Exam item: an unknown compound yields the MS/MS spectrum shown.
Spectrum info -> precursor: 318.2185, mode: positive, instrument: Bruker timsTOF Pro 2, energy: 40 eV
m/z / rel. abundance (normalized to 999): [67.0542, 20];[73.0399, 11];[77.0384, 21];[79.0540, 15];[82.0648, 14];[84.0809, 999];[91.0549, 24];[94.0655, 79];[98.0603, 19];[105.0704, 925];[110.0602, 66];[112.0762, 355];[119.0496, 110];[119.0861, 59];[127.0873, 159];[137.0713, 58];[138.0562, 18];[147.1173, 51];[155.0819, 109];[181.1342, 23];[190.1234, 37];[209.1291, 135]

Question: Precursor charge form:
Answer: [M+H]+
Question: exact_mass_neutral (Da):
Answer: 317.2103
Question: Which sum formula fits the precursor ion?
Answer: C18H28N3O2+
Question: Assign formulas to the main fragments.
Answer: 209.1291 C11H17N2O2+, 155.0819 C7H11N2O2+, 127.0873 C6H11N2O+, 119.0861 C9H11+, 112.0762 C6H10NO+, 110.0602 C6H8NO+, 94.0655 C6H8N+, 84.0809 C5H10N+
Question: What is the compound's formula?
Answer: C18H27N3O2
Question: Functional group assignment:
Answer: amide, urea, benzene ring, piperidine
Question: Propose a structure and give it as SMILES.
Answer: Cc1ccccc1C(C)(C)CNC(=O)C1CCCN(C(N)=O)C1
Question: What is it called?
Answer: N3-[2-methyl-2-(2-methylphenyl)propyl]piperidine-1,3-dicarboxamide
